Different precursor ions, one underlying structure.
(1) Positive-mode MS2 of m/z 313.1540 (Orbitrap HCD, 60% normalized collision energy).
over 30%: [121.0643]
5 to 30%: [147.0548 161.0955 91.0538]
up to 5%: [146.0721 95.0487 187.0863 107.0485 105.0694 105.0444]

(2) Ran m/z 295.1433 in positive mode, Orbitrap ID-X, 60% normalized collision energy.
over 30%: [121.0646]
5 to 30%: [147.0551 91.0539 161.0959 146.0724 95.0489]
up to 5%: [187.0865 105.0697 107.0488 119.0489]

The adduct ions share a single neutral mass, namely 312.1467 from 313.1540 as [M+H]+, 312.1466 from 295.1433 as [M+H-H2O]+.
Question: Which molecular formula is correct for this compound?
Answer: C18H20N2O3
Question: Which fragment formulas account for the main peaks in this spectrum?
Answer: from the [M+H-H2O]+ precursor, 161.0959 C11H13O+, 147.0551 C8H7N2O+, 146.0724 C10H10O+, 121.0646 C8H9O+, 91.0539 C7H7+
Question: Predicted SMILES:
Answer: COc1ccc(CC(C)(O)CNc2nc3ccccc3o2)cc1
